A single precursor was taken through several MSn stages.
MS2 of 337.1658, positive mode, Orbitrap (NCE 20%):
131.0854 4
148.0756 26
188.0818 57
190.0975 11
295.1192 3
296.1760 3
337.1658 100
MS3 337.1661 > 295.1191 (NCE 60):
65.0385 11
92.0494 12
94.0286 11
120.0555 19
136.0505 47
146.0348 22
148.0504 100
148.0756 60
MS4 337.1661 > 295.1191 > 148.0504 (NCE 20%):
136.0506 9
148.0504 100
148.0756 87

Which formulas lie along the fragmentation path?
C19H21N4O2+ -(C3H6)-> C16H15N4O2+ -(C9H9NO)-> C7H6N3O+
Ion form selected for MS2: [M+H]+
Deduce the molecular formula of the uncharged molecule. C19H20N4O2
Molecular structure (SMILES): CC(C)n1ncc2cc(C(=O)N3CCc4ccc(O)cc4C3)cnc21
